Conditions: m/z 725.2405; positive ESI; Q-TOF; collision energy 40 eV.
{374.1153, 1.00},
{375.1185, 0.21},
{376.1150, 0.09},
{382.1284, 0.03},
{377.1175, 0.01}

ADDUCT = [2M+Na]+
FORMULA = C16H21N3O4S
